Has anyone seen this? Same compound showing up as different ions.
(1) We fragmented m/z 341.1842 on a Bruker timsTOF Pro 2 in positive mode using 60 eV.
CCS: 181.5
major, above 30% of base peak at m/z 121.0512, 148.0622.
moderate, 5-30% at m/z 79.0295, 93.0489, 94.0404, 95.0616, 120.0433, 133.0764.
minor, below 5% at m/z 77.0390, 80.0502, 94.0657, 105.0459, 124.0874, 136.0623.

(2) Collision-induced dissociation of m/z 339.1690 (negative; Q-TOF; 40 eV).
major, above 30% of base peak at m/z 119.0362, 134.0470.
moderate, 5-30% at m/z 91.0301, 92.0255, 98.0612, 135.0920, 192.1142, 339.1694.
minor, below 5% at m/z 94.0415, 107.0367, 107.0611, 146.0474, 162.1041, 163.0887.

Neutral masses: 340.1769 from 341.1842 as [M+H]+, 340.1763 from 339.1690 as [M-H]-.
formula	C16H20N8O
fragments	from the [M+H]+ precursor, 148.0622 C6H6N5+; 133.0764 C8H9N2+; 121.0512 C5H5N4+; 120.0433 C7H6NO+; 79.0295 C4H3N2+
smiles	c1(C2C(CNc3ccc4nncn4n3)CCC(=O)N2C)cnn(C)c1
